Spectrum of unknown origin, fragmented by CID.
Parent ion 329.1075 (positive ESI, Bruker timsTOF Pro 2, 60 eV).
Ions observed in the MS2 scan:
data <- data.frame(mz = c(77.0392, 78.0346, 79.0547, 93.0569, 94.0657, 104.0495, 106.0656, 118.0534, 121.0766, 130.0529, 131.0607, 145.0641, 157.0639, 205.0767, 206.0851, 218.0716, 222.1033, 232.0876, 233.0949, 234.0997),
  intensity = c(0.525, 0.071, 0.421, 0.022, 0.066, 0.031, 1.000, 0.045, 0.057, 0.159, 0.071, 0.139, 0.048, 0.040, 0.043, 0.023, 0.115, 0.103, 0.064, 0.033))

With [M+H]+ as the ion type, we get M = 329.1075 - 1.0073 = 328.1002.
Mass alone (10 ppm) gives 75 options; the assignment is C16H16N4O2S, error +2.5 ppm, RDBE 11.
Can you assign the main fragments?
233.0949 C15H11N3+, loss of CH6NO2S
232.0876 C15H10N3+, loss of CH7NO2S
131.0607 C8H7N2+, loss of C8H10N2O2S
130.0529 C8H6N2+, loss of C8H11N2O2S
121.0766 C7H9N2+, loss of C9H8N2O2S
106.0656 C7H8N+, loss of C9H9N3O2S
94.0657 C6H8N+, loss of C10H9N3O2S
78.0346 C5H4N+, loss of C11H13N3O2S
77.0392 C6H5+, loss of C10H12N4O2S; phenyl
Rough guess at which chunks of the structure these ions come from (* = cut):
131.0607 *c1ccc2ncnc(*)c2c1
130.0529 *c1ccc2ncnc(*)c2c1
121.0766 *NCc1ncccc1C
106.0656 *Cc1ncccc1C
We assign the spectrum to 6-methanesulfonyl-N-[(3-methylpyridin-2-yl)methyl]quinazolin-4-amine, formula C16H16N4O2S, SMILES Cc1cccnc1CNc1ncnc2ccc(S(C)(=O)=O)cc12.
